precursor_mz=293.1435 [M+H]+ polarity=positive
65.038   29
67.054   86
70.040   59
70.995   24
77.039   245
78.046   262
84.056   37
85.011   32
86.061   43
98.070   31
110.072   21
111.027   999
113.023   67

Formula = C14H20N4OS
Smiles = CCn1cnnc1C1CN(Cc2ccc(C)s2)CCO1
Instrument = Bruker timsTOF Pro 2
Collision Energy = 60 eV
Ccs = 165.7
